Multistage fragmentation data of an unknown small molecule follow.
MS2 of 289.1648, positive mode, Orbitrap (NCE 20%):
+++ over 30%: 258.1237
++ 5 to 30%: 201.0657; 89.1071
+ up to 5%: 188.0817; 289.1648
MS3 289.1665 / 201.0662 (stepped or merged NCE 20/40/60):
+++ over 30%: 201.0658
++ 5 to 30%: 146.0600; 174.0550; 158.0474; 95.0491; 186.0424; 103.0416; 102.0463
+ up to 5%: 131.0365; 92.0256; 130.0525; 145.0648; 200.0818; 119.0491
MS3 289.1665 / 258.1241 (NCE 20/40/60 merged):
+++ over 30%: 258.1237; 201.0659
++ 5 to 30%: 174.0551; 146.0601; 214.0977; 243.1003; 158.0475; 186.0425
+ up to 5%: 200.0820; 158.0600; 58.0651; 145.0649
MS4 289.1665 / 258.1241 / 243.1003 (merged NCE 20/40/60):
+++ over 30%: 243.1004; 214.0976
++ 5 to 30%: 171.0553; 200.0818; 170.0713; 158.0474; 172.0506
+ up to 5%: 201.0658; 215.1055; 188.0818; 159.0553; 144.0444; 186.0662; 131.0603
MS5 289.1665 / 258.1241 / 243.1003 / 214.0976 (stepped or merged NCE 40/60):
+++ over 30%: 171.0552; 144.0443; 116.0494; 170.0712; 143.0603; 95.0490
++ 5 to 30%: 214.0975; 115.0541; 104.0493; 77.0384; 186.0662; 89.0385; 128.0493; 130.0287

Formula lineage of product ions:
C15H21N4O2+, minus C4H12N2 gives C11H9N2O2+
C15H21N4O2+, minus CH5N gives C14H16N3O2+, minus CH3 gives C13H13N3O2+, minus CHO gives C12H12N3O+
1. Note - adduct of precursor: [M+H]+
2. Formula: C15H20N4O2
3. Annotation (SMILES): CNCCN(C)C(=O)c1cn[nH]c1-c1ccc(OC)cc1
